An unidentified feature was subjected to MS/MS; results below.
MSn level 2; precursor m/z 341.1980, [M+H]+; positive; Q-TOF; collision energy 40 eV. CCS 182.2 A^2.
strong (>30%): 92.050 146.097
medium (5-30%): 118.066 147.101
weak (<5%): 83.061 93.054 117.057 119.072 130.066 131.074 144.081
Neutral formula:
C19H24N4O2
Give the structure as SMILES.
c1(C2(C(=O)NC3CC(O)C3n3cc(C)cn3)CCCC2)cccnc1
